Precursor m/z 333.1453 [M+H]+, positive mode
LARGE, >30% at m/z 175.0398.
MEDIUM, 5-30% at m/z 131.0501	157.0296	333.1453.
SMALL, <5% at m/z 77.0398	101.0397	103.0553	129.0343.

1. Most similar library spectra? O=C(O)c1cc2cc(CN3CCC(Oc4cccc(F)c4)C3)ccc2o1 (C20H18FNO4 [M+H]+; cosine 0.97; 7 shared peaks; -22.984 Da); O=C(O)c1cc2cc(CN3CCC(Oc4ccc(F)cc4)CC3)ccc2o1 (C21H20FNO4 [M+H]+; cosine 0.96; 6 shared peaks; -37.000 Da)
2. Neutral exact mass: 332.1372
3. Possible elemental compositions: C17H20N2O5 (+2.4 ppm), C12H20F4N2O4 (+6.3 ppm), C14H21F5O3 (-9.2 ppm); 59 CHNOPSFCl formulas within 10 ppm
4. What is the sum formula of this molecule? C17H20N2O5
5. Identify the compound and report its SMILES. CC(=O)NCC1CN(Cc2ccc3oc(C(=O)O)cc3c2)CCO1
6. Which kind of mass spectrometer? Bruker timsTOF Pro 2
7. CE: stepped 20/40/60 eV
8. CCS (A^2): 183.4
